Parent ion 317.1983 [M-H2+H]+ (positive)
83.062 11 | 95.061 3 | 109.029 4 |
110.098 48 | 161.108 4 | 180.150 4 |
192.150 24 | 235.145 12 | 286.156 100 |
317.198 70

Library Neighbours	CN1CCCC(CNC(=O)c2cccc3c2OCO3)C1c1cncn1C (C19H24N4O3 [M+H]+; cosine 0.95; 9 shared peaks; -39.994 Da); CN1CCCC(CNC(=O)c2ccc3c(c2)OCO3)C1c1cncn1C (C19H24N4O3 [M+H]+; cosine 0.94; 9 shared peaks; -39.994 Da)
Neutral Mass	318.2056
Candidate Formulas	C17H26N4O2 (+3.4 ppm), C14H30N4O2S (-7.1 ppm), C10H23FN10O (+8.3 ppm), C14H27F5N2 (-8.7 ppm); 14 CHNOPSFCl formulas within 10 ppm
Formula	C17H26N4O2
Fragments	286.156 C16H20N3O2+, 235.145 C13H19N2O2+, 192.150 C11H18N3+, 110.098 C7H12N+, 83.062 C4H7N2+
Groups	secondary amine; pyrazole
Smiles	C1CCC(CNCCc2c(C)noc2C)C(c2cnn(C)c2)O1
Name	[2-(3,5-dimethyl-1,2-oxazol-4-yl)ethyl]({[(2R,3S)-2-(1-methyl-1H-pyrazol-4-yl)oxan-3-yl]methyl})amine
Instrument	Bruker timsTOF Pro 2
Collision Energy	20 eV
Ccs	179.5
